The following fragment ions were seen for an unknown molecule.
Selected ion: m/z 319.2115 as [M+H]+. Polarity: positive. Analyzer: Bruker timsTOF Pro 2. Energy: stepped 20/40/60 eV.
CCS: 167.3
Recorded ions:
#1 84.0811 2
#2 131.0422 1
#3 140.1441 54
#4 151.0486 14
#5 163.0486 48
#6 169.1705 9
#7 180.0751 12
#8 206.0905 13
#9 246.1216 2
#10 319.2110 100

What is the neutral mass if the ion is [M+H]+? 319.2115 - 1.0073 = 318.2042 Da.
Mass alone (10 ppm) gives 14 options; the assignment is C15H25F3N4, error +3.4 ppm, RDBE 4.
Breaking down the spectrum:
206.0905 C8H11F3N3+, loss of C7H15N
180.0751 C6H9F3N3+, loss of C9H17N
169.1705 C10H21N2+, loss of C5H5F3N2
163.0486 C6H6F3N2+, loss of C9H20N2
151.0486 C5H6F3N2+, loss of C10H20N2
140.1441 C9H18N+, loss of C6H8F3N3
Cleavage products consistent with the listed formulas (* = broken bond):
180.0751 *NCc1nccn1CC(F)(F)F
169.1705 *CNC1CC(C)(C)NC(C)(C)C1
163.0486 *Cc1nccn1CC(F)(F)F
151.0486 *c1nccn1CC(F)(F)F
What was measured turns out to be CC1(C)CC(NCc2nccn2CC(F)(F)F)CC(C)(C)N1, i.e. C15H25F3N4.
